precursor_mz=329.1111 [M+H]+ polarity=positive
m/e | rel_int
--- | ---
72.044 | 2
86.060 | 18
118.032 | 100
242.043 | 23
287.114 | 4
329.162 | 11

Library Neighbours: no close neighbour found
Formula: C18H17FN2OS
Precursor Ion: C18H18FN2OS+
Smiles: CC(=O)NCCSc1c(-c2ccc(F)cc2)[nH]c2ccccc12
Instrument: Orbitrap ID-X
Collision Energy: 30% (normalized)
